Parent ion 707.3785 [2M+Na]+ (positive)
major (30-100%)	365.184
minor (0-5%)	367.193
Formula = C20H26N2O3
Precursor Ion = C40H52N4NaO6+
Instrument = Bruker timsTOF Pro 2
Collision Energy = 40 eV
Ccs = 270.4
